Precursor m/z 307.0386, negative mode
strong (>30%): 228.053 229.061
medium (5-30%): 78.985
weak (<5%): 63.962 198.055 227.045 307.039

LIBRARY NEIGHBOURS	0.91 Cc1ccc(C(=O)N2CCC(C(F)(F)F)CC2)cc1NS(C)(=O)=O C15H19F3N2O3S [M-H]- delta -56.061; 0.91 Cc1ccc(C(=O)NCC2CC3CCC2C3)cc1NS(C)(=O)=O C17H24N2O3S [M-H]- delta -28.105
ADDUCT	[M-H]-
CANDIDATE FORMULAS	C16H17ClS2 (-0.5 ppm), C12H14ClFO6 (-1.4 ppm), C13H12N2O5S (-2.6 ppm), C21H8O3 (-4.8 ppm); 40 CHNOPSFCl formulas within 5 ppm
FORMULA	C13H12N2O5S
FRAGMENTS	229.061 C12H9N2O3-, 228.053 C12H8N2O3-, 198.055 C12H8NO2-, 78.985 CH3O2S-, 63.962 O2S-
SMILES	CS(=O)(=O)Nc1ccc([N+](=O)[O-])cc1Oc1ccccc1
NAME	nimesulide
INSTRUMENT	Orbitrap ID-X
COLLISION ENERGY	NCE 30
